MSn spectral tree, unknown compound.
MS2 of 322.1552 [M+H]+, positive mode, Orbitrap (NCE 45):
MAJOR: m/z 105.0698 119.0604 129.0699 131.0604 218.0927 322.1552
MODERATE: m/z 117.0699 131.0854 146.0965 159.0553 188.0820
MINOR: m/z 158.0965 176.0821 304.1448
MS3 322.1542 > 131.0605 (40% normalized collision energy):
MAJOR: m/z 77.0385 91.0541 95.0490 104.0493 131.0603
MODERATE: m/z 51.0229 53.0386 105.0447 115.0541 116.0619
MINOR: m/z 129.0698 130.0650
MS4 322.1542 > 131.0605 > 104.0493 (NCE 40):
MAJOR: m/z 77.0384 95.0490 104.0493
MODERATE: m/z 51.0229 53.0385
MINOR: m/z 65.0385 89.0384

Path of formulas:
C19H20N3O2+ -(C11H13NO2)-> C8H7N2+ -(CHN)-> C7H6N+
1. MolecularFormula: C19H19N3O2
2. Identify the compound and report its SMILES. O=C(Cn1cnc2ccccc21)NCC1Cc2ccccc2CO1
